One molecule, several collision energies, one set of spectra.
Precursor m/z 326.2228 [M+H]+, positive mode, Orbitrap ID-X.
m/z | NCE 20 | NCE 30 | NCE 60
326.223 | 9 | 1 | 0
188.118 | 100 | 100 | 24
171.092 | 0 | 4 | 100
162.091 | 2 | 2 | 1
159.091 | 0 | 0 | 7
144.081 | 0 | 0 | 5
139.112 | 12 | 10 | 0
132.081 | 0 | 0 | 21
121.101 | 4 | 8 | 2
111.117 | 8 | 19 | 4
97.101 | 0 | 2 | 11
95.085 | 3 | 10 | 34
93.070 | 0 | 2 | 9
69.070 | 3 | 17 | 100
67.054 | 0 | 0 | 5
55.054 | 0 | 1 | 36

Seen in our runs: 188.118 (C11H14N3+) tops the low-energy scan, 171.092 (C11H11N2+) tops the high-energy scan.
Interpreted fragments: 188.118 C11H14N3+, 171.092 C11H11N2+, 139.112 C9H15O+, 132.081 C9H10N+, 111.117 C8H15+, 97.101 C7H13+, 95.085 C7H11+, 69.070 C5H9+. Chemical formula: C20H27N3O. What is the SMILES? CC1CCCCC1CC(=O)N1CCC(C#N)(c2ccccn2)CC1.
